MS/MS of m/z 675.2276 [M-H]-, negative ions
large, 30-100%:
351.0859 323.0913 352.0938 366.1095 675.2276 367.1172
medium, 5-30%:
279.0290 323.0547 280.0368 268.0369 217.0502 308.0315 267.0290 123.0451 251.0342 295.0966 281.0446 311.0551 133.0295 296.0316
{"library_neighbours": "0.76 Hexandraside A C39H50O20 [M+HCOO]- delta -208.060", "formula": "C33H40O15", "fragments": "367.1172 C21H19O6-; 366.1095 C21H18O6-; 352.0938 C20H16O6-; 351.0859 C20H15O6-; 323.0913 C19H15O5-; 323.0547 C18H11O6-; 280.0368 C16H8O5-; 279.0290 C16H7O5-", "np_class": "Shikimates and Phenylpropanoids > Flavonoids", "groups": "phenol, alcohol, methoxy, glycoside, benzene ring, prenyl", "name": "Sagittatoside A", "smiles": "C1(OC2OC(CO)C(O)C(O)C2O)C(Oc2c(-c3ccc(OC)cc3)oc3c(CC=C(C)C)c(O)cc(O)c3c2=O)OC(C)C(O)C1O", "reported_from": "Epimedium sagittatum, Epimedium grandiflorum, Epimedium diphyllum", "instrument": "Orbitrap ID-X, MSn scans merged into one pseudo-MS2", "collision_energy": "stepped or merged NCE 20/40/45/60"}
